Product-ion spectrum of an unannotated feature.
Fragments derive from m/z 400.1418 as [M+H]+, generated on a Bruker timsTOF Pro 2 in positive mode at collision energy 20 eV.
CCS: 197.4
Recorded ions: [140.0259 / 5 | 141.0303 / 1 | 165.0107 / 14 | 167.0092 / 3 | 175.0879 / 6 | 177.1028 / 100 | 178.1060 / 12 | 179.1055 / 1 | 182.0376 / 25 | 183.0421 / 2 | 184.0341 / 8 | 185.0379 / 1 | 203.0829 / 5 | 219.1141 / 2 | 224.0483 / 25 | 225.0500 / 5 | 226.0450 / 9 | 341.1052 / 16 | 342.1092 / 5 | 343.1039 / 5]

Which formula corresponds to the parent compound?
C21H22ClN3O3
Inferred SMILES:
CC(=O)NC(CC(=O)Nc1ccc2c(c1)CCN2C(C)=O)c1ccc(Cl)cc1
